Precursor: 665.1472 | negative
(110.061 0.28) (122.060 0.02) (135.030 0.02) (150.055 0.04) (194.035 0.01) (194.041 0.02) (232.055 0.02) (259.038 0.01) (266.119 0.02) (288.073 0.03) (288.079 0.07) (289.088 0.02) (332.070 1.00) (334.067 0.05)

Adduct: [2M-H]-
Formula: C17H16ClNO4
Smiles: C(=O)(O)c1cc(CNC(=O)C2CC2c2cccc(Cl)c2)oc1C
Instrument: Bruker timsTOF Pro 2
Collision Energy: 20/40/60 eV combined
Ccs: 259.8
